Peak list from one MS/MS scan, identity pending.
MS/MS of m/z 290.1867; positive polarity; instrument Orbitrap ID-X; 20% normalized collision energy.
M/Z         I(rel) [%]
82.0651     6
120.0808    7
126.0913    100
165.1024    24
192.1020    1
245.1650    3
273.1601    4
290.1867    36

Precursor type [M+H]+; M(neutral) = 290.1867 - 1.0073 = 289.1794 Da.
Tolerance 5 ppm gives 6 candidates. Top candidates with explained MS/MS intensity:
C9H23N9S -1.0 ppm, 12%
C16H23N3O2 +1.4 ppm, 100%
C13H24FN3O3 -2.6 ppm, 73%
C14H28NO3P -4.3 ppm, 73%
C15H28ClNO2 -5.0 ppm, 73%
Chosen: C16H23N3O2. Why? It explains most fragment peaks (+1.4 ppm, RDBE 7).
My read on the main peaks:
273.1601 C16H21N2O2+, loss of ammonia (H3N)
245.1650 C15H21N2O+, loss of formamide (or NH3 + CO) (CH3NO)
165.1024 C9H13N2O+, loss of C7H11NO
126.0913 C7H12NO+, loss of C9H12N2O
120.0808 C8H10N+, loss of C8H14N2O2; phenylalanine immonium
82.0651 C5H8N+, loss of C11H16N2O2
Spectrum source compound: NC(=O)C(Cc1ccccc1)NC(=O)CCC1CCNC1, C16H23N3O2.
